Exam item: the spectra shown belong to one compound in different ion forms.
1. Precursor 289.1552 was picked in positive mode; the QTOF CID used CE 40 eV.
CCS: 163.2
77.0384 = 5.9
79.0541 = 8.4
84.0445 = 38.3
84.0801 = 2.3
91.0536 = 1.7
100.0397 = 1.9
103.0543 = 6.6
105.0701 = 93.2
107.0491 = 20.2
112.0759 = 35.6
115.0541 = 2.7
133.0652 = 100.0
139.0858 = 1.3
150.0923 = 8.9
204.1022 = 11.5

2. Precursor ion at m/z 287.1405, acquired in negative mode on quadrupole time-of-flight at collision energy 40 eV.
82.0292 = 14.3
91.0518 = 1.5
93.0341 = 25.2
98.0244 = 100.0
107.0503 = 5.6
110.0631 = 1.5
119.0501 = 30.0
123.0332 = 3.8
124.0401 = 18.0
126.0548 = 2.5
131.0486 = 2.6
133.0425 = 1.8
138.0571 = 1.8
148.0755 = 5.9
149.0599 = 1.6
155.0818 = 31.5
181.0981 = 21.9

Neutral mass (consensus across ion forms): 288.1479 from 289.1552 as [M+H]+; 288.1478 from 287.1405 as [M-H]-
Formula: C16H20N2O3
Fragments: from the [M-H]- precursor, 181.0981 C9H13N2O2-, 155.0818 C7H11N2O2-, 119.0501 C8H7O-, 98.0244 C4H4NO2-, 93.0341 C6H5O-
Smiles: CCN1CC(C(=O)NC2COc3ccccc3C2)CC1=O
